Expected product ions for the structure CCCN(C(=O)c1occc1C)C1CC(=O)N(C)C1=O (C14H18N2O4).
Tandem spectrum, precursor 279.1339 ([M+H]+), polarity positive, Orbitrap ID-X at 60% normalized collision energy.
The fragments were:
53.038: 9 "C4H5+"; 65.038: 3 "C5H5+"; 81.033: 6 "C5H5O+"; 91.054: 2; 109.028: 100 "C6H5O2+"
